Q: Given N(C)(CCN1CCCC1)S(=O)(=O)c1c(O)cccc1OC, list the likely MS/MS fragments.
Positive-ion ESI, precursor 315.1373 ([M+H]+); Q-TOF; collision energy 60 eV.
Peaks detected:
mz        INTENSITY annotation
-----------------------------
98.0967   100       C6H12N+
84.0811   22        C5H10N+
72.0810   7         C4H10N+
96.0814   2         C6H10N+
